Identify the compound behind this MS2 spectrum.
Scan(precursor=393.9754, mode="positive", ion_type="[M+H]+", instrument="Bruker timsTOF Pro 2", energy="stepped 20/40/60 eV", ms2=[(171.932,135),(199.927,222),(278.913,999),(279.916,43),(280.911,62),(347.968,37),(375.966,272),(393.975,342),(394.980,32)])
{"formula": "C13H13BrFNO5S", "groups": "carboxylic acid; amide; sulfone; benzene ring; pyrrolidine; aryl fluoride; aryl bromide", "smiles": "CS(=O)(=O)c1cc(Br)cc(C(=O)N2CCC(C(=O)O)C2)c1F"}
